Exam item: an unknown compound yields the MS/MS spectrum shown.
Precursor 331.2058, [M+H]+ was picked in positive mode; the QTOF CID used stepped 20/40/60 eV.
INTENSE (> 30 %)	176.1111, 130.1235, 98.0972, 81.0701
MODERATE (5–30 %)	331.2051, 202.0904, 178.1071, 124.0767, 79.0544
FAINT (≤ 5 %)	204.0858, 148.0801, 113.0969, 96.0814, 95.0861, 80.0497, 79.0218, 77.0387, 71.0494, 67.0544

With [M+H]+ as the ion type, we get M = 331.2058 - 1.0073 = 330.1985.
Of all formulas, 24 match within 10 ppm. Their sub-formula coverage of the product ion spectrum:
C14H24F2N6O +1.7 ppm, 97%
C16H30N2O3S +2.5 ppm, 98%
C14H27FN6S -5.1 ppm, 71%
C9H27FN8O2S +7.1 ppm, 71%
C11H28F2N6OS -8.5 ppm, 71%
Note: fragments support C16H30N2O3S best. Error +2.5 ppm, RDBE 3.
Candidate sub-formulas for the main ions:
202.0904 C9H16NO2S+, loss of C7H15NO
176.1111 C8H18NOS+, loss of C8H13NO2
130.1235 C7H16NO+, loss of C9H15NO2S
124.0767 C7H10NO+, loss of C9H21NO2S
113.0969 C7H13O+, loss of C9H18N2O2S
98.0972 C6H12N+, loss of C10H19NO3S
95.0861 C7H11+, loss of C9H20N2O3S
81.0701 C6H9+, loss of C10H22N2O3S
79.0544 C6H7+, loss of C10H24N2O3S
Substructure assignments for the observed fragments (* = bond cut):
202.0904 *C(=O)NC1CCCCC1S(=O)CC
176.1111 *NC1CCCCC1S(=O)CC
130.1235 *NCCC1CCCCO1
124.0767 *C(=O)NC1CCCCC1*
These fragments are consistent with 3-[2-(ethanesulfinyl)cyclohexyl]-1-[2-(oxan-2-yl)ethyl]urea, C16H30N2O3S (CCS(=O)C1CCCCC1NC(=O)NCCC1CCCCO1).
